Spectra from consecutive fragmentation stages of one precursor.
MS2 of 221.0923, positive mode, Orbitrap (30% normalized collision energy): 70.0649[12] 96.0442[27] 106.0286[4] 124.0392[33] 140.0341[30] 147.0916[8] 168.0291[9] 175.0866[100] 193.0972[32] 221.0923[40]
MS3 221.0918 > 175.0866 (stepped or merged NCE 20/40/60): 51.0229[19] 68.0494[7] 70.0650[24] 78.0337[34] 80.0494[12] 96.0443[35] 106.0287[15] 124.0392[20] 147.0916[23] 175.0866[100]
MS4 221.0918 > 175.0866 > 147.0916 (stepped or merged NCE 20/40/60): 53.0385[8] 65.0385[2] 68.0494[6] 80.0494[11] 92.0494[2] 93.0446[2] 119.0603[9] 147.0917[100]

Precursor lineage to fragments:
C11H13N2O3+ -(CH2O2)-> C10H11N2O+ -(CO)-> C9H11N2+
{"adduct": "[M+H]+", "formula": "C11H12N2O3", "smiles": "C(=O)(O)c1cccc(C(=O)N2CCCC2)n1"}
